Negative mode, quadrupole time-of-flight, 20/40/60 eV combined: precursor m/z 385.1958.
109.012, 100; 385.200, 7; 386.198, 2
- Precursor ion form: [M-H]-
- Neutral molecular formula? C22H30N2O2S
- What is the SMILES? O=C(CCNC(=O)C12CC3CC(CC(C3)C1)C2)NCCSc1ccccc1
